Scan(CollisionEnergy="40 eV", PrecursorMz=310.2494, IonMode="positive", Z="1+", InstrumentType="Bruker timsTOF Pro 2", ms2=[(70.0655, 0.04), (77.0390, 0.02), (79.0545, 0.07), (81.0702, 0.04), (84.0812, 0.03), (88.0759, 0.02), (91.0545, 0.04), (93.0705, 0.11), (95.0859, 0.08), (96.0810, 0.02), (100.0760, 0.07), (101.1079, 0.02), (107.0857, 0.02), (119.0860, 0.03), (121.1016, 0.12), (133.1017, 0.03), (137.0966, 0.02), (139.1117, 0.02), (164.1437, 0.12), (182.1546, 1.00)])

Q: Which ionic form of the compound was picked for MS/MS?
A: [M+H]+
Q: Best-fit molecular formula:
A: C17H31N3O2
Q: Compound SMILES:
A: CN1CCN(C(=O)CN(C)CC2CCC3(CCCC3)O2)CC1
Q: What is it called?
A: 2-[methyl({1-oxaspiro[4.4]nonan-2-yl}methyl)amino]-1-(4-methylpiperazin-1-yl)ethan-1-one
